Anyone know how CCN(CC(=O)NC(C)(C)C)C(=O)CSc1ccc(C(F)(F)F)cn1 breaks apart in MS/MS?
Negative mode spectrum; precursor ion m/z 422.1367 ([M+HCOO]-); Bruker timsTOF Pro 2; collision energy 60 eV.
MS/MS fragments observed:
129.9761 5
137.9820 3 C6HFNS-
149.9819 18 C7HFNS-
151.9974 5 C7H3FNS-
157.1340 13 C8H17N2O-
157.9885 6 C6H2F2NS-
169.9882 100 C7H2F2NS-
172.0036 7 C7H4F2NS-
177.9939 83 C6H3F3NS-
189.9936 9 C7H3F3NS-
CCS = 195.0
